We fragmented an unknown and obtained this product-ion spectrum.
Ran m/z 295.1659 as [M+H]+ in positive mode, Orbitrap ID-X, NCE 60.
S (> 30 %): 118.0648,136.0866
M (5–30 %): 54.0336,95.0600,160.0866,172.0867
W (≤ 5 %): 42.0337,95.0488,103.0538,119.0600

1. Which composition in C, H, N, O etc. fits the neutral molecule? C16H18N6
2. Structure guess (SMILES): Cc1cc(NCc2nnc(-c3ccccc3)n2C)nc(C)n1
